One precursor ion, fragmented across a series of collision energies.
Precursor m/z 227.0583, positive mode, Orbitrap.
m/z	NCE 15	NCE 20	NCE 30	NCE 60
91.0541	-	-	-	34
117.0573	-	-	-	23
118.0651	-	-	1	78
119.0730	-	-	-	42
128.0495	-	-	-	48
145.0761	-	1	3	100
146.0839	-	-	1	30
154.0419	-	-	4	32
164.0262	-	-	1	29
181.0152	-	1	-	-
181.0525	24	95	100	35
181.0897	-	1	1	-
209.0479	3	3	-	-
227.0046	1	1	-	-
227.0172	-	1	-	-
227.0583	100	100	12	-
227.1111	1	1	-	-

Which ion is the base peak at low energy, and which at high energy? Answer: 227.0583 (C10H12ClN2O2+) and 145.0761 (C9H9N2+), respectively.
adduct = [M+H]+
fragments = 181.0525 C9H10ClN2+; 164.0262 C9H7ClN+; 146.0839 C9H10N2+; 145.0761 C9H9N2+; 128.0495 C9H6N+
formula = C10H11ClN2O2
smiles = O=C(O)c1ccc(Cl)c(N2CCCC2)n1
name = 5-Chloro-6-pyrrolidin-1-ylpyridine-2-carboxylic acid
